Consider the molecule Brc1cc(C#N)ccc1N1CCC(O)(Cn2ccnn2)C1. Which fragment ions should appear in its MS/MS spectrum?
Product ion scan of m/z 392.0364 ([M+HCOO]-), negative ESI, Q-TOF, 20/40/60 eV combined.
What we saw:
68.025 15
78.919 54
82.029 3
168.057 3
262.982 100
346.030 68
392.037 49
